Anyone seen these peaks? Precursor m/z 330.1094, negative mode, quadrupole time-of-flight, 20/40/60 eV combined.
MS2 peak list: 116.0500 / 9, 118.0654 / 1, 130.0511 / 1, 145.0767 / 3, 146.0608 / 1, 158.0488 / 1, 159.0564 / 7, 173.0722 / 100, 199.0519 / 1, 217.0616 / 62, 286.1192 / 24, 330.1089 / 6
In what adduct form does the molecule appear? [M-H]-
Candidate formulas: C16H17N3O5 (-0.4 ppm), C11H17F4N3O4 (+3.5 ppm), C10H26N3O3PS2 (+4.1 ppm), C12H24F2NO3PS (-4.8 ppm); 57 CHNOPSFCl formulas within 10 ppm
Neutral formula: C16H17N3O5
Structural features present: carboxylic acid, amide, benzene ring, morpholine, pyrimidine
Top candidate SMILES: Cc1cccc2c(=O)n(CC(=O)N3CCOCC3C(=O)O)cnc12
